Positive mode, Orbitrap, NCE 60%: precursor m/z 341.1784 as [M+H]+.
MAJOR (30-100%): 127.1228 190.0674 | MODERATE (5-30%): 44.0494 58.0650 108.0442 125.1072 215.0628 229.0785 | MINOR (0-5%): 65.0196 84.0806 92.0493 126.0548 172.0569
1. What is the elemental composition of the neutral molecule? C16H22F2N4O2
2. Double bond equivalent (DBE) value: 7
3. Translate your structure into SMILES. CN1CC2CN(C(=O)NCc3cc(OCC(F)F)ccn3)CC2C1
